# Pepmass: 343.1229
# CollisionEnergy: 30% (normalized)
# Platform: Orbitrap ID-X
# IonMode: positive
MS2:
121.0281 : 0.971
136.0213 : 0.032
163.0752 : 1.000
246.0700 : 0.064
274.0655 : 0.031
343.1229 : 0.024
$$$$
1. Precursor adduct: [M+H]+
2. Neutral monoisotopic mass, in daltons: 342.1150
3. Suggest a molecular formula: C17H18N4O2S
4. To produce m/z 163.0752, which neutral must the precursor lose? C7H8N4S
5. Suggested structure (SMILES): CC(C)Oc1ccc(C(=O)NCc2cn(-c3ccsc3)nn2)cc1
